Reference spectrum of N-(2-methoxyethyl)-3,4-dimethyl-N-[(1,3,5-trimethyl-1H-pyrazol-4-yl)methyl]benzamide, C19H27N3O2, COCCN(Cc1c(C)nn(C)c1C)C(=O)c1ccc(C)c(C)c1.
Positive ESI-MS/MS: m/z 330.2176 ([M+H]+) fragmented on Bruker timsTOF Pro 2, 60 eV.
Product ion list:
77.0395 [14.6]
79.0549 [16.0]
82.0661 [3.2]
94.0658 [3.3]
96.0812 [2.4]
103.0548 [15.5]
105.0704 [62.8]
108.0686 [2.2]
123.0922 [100.0]
133.0653 [30.4]
